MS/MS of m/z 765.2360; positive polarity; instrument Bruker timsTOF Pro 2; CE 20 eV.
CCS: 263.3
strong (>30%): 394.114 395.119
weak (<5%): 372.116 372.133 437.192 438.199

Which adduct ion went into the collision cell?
[2M+Na]+
How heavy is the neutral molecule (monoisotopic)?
371.1245
Candidate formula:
C20H16F3N3O
Which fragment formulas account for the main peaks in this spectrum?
394.114 C20H16F3N3NaO+
